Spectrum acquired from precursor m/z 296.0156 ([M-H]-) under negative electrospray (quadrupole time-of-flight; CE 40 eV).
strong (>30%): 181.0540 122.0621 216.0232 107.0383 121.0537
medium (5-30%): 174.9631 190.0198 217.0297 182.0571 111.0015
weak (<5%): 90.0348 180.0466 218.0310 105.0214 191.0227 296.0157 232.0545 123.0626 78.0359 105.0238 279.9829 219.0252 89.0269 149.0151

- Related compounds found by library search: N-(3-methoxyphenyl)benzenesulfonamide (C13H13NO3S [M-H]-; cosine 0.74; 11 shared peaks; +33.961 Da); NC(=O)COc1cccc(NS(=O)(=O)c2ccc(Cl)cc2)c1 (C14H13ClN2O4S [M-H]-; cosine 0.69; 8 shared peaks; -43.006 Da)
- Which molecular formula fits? C13H12ClNO3S
- Determine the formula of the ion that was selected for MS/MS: C13H11ClNO3S-
- How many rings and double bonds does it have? 8
- Please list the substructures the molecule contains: methoxy, aniline nitrogen, sulfonamide, benzene ring, aryl chloride
- Identify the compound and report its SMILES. COc1cccc(NS(=O)(=O)c2cccc(Cl)c2)c1
